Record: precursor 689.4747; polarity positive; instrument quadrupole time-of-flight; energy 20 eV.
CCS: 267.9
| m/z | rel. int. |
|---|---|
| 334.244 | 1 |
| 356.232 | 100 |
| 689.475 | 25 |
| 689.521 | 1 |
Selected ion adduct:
[2M+Na]+
Composition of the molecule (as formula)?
C19H31N3O2
Formula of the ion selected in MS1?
C38H62N6NaO4+
Formula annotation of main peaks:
356.232 C19H31N3NaO2+
What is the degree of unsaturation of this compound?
6
